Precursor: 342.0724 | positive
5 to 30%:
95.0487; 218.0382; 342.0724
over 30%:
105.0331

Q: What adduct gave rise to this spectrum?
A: [M+H]+
Q: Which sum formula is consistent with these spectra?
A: C17H15N3OS2
Q: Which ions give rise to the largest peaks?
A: 218.0382 C10H8N3OS+; 105.0331 C7H5O+
Q: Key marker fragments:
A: 105.0331 = benzoyl
Q: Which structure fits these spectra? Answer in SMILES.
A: Cc1ccc(SCc2nnc(NC(=O)c3ccccc3)s2)cc1
Q: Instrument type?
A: Orbitrap ID-X
Q: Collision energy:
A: stepped or merged NCE 20/30/60
